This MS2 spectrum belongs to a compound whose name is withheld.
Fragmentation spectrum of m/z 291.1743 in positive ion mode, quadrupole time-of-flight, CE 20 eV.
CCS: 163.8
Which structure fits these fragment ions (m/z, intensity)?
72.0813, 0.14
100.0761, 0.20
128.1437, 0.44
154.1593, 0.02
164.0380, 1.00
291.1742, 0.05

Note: [M+H]+ assumed; M = 291.1743 - 1.0073 = 290.1670 Da.
Mass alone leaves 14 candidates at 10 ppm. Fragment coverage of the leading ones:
C11H20F2N6O +1.2 ppm, 100%
C13H26N2O3S +2.1 ppm, 100%
C13H23FN2O4 +9.8 ppm, 45%
Fragments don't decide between C13H26N2O3S and C11H20F2N6O here. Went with C13H26N2O3S (+2.1 ppm, RDBE 2).
How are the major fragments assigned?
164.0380 C5H10NO3S+, loss of C8H17N
128.1437 C8H18N+, loss of C5H9NO3S
100.0761 C5H10NO+, loss of C8H17NO2S
72.0813 C4H10N+, loss of C9H17NO3S
Solution: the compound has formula C13H26N2O3S and SMILES CC1CC(C)C(C)N(S(=O)(=O)C(C)C(=O)N(C)C)C1.
